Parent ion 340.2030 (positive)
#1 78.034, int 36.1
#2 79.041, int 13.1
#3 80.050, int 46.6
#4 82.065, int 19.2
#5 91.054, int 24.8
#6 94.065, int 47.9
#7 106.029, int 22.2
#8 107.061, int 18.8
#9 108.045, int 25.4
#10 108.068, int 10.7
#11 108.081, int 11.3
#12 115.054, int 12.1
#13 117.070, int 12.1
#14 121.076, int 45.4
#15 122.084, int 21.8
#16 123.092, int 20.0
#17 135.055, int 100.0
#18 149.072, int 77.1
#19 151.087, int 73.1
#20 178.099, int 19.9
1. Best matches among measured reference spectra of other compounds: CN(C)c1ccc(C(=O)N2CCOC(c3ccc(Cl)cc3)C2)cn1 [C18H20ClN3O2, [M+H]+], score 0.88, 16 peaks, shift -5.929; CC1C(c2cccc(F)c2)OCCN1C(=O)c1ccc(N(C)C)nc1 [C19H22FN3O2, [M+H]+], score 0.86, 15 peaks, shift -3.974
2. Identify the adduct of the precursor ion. [M+H]+
3. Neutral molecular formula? C20H25N3O2
4. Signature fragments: 91.054 = benzyl/tropylium
5. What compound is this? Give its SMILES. CN(C)c1ccc(C(=O)N2CCC(c3ccccc3)C(CO)C2)cn1
6. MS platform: Bruker timsTOF Pro 2
7. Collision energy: 60 eV
8. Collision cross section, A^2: 188.8
